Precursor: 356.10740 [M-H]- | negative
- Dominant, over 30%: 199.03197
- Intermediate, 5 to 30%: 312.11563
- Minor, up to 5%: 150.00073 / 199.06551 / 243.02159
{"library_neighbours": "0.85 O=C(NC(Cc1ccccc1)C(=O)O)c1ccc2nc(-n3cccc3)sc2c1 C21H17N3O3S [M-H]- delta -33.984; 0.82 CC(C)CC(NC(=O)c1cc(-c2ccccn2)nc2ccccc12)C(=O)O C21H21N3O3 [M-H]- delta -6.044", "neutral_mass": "357.1147", "candidate_formulas": "C18H19N3O3S (-0.1 ppm), C18H17ClFN5 (-2.7 ppm), C15H17F2N3O5 (+2.9 ppm); 43 CHNOPSFCl formulas within 5 ppm", "formula": "C18H19N3O3S", "smiles": "CCC(C)C(NC(=O)c1ccc2nc(-n3cccc3)sc2c1)C(=O)O", "instrument": "Orbitrap ID-X", "collision_energy": "30% (normalized)"}
